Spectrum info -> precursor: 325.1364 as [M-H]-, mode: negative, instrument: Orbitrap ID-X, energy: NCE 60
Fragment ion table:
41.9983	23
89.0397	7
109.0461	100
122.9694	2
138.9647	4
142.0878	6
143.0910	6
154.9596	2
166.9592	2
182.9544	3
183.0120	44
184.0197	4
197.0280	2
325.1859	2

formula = C19H19FN2O2
smiles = c1ccc(CC(=O)NC2CCC(=O)NC2c2ccccc2)cc1F
name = rac-2-(3-fluorophenyl)-N-[(2R,3S)-6-oxo-2-phenylpiperidin-3-yl]acetamide
